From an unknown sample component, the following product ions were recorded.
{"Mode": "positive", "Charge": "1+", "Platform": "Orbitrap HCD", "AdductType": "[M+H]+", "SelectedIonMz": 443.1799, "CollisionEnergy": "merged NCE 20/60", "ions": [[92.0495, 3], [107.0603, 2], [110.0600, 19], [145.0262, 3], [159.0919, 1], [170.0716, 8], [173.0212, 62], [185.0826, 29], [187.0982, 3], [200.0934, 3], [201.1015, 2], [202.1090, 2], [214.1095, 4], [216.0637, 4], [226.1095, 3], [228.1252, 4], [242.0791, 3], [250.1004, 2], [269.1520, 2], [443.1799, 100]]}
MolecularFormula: C22H21F3N6O
What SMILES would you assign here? Cc1cccc(Nc2ccc(N3CCN(C(=O)c4cccc(C(F)(F)F)c4)CC3)nn2)n1
